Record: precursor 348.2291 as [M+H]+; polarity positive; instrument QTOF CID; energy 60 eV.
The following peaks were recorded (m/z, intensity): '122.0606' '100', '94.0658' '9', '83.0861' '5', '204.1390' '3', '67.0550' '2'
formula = C19H29N3O3
smiles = COC1CC(C(N)=O)N(C(=O)c2cc(C)n(C3CCCCC3)c2C)C1
